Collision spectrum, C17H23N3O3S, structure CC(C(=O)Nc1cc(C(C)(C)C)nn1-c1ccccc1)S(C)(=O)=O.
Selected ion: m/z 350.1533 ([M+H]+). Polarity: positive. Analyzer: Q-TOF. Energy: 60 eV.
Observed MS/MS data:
Tall: m/z 124.0871
Medium: m/z 214.1343 [C13H16N3+] 200.1185 [C12H14N3+] 173.0965 166.0981 [C8H12N3O+] 158.0716 [C9H8N3+] 150.0668 139.1106 131.0606 110.0348 105.0697 104.0619 96.0557 91.0541
Short: m/z 151.0734 106.0689 103.0545 84.0552 78.0457 [C6H6+] 77.0382 [C6H5+]
CCS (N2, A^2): 185.7
